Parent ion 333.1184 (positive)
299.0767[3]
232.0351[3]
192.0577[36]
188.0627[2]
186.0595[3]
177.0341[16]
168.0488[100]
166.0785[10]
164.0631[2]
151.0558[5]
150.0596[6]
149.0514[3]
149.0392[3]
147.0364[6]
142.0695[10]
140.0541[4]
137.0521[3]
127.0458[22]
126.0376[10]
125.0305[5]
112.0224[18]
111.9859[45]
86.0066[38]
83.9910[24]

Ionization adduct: [M+H]+. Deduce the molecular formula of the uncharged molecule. C16H17FN4OS. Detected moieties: amide, benzene ring, imidazole, thiazole, aryl fluoride. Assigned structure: N(C(=O)c1csc(C(C)(C)C)n1)c1nc2cc(F)ccc2n1C. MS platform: Bruker timsTOF Pro 2. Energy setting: 60 eV. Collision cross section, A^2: 179.1.
